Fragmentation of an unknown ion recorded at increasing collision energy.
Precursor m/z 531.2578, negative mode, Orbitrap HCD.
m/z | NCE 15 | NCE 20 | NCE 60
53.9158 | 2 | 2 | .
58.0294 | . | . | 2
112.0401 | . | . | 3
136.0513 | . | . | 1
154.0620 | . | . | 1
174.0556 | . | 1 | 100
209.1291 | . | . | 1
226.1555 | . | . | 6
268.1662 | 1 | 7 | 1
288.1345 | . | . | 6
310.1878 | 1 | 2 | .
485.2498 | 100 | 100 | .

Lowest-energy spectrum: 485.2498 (C24H33N6O5-) on top. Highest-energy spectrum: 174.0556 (C10H8NO2-) on top.
{"adduct": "[M+HCOO]-", "fragments": "485.2498 C24H33N6O5-; 174.0556 C10H8NO2-", "formula": "C24H34N6O5", "smiles": "CC(=O)NC(CC(C)C)C(=O)NC(CCCN=C(N)N)C(=O)Nc1ccc2c(C)cc(=O)oc2c1", "name": "Ac-Leu-Arg-AMC"}
